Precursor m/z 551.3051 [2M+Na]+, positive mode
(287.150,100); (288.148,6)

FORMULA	C13H20N4O2
INSTRUMENT	Bruker timsTOF Pro 2
COLLISION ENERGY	20/40 eV combined
CCS	234.6
